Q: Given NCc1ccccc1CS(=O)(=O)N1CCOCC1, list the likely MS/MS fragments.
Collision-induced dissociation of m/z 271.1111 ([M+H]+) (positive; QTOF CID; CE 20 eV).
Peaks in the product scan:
88.077:46 C4H10NO+
91.055:2 C7H7+
93.071:5 C7H9+
105.071:7 C8H9+
118.066:2 C8H8N+
120.081:100 C8H10N+
184.044:9 C8H10NO2S+
190.123:21
CCS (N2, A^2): 161.4
